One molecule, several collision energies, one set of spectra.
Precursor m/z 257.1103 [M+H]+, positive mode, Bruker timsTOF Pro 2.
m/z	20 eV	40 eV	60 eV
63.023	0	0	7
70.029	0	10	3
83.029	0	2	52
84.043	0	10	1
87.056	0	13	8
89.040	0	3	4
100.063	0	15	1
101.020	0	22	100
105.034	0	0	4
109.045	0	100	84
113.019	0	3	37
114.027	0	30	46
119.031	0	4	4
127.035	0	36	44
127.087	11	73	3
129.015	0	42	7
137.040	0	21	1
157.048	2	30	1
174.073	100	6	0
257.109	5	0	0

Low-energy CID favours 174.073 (C8H10F2NO+), whereas high-energy CID favours 101.020 (C5H3F2+).
1. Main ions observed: 174.073 C8H10F2NO+, 157.048 C8H7F2O+, 137.040 C8H6FO+, 129.015 C6H3F2O+, 127.087 C6H11N2O+, 127.035 C7H5F2+, 114.027 C6H4F2+, 113.019 C6H3F2+
2. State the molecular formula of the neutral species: C12H14F2N2O2
3. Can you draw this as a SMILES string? C=CCNC(=O)NCCOc1ccc(F)cc1F
